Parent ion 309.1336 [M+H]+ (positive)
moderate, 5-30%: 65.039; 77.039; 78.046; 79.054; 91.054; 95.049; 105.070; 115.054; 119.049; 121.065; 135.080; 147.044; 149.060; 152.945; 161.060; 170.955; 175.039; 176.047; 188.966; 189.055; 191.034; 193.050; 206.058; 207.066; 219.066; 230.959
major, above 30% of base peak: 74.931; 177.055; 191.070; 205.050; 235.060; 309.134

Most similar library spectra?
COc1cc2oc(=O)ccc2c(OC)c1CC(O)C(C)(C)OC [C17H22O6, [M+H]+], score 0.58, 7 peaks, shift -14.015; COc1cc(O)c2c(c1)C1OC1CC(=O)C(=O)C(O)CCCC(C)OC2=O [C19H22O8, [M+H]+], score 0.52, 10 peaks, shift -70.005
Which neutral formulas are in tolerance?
C16H20O6 (+1.1 ppm), C10H21FN6S2 (+3.3 ppm), C9H18ClFN8O (-4.2 ppm), C15H15F3N4 (+4.7 ppm); 19 CHNOPSFCl formulas within 5 ppm
Formula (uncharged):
C16H20O6
Which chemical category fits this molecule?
Phenylpropanoids and polyketides / Coumarins and derivatives
What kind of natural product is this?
Shikimates and Phenylpropanoids / Coumarins / Simple coumarins
SMILES:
O(C)c1c(CC(O)C(C)(C)O)c(OC)cc2oc(=O)ccc12
Give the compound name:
Toddalolactone
Top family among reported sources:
Rutaceae
Instrument:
Orbitrap ID-X, MSn scans merged into one pseudo-MS2
Collision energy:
stepped or merged NCE 20/40/60
